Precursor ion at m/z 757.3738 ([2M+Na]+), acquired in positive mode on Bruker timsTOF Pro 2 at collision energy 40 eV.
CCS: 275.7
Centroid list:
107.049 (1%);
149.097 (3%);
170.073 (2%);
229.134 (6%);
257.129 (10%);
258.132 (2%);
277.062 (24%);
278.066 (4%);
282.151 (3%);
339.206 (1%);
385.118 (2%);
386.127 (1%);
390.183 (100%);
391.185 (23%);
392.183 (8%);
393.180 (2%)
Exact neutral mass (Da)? 367.1930. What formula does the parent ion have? C36H58N6NaO6S2+. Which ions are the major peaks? 277.062 C11H14N2NaO3S+. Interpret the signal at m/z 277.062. C11H14N2NaO3S+. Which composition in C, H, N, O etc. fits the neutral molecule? C18H29N3O3S. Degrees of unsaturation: 6. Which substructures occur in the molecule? amide; sulfonamide; benzene ring. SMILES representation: Cc1cc(C)c(NC(=O)CNS(=O)(=O)N(C)C2CCCCC2)c(C)c1.
